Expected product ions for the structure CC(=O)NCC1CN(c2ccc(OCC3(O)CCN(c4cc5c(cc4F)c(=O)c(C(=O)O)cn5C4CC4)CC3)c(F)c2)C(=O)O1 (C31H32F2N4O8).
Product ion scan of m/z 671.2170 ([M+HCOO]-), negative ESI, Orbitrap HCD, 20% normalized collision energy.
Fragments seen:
223.0880	72	C14H11N2O-
267.0777	100	C15H11N2O3-
581.2211	51	C30H31F2N4O6-
